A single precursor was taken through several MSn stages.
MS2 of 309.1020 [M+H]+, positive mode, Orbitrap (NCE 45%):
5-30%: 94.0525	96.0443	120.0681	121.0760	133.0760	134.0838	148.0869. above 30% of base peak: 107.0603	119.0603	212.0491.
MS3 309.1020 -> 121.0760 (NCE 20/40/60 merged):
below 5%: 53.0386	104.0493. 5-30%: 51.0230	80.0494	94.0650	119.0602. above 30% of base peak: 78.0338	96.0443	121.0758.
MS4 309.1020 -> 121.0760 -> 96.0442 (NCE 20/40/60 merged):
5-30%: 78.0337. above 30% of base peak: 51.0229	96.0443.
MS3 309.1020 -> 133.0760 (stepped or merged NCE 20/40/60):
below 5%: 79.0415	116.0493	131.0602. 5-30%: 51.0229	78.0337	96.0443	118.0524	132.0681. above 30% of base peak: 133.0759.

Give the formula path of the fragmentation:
C13H17N4O3S+ -(C6H8N2O3S)-> C7H9N2+
C13H17N4O3S+ -(C5H8N2O3S)-> C8H9N2+
formula: C13H16N4O3S
smiles: Cc1noc(C)c1S(=O)(=O)NC1CN(c2ccccn2)C1
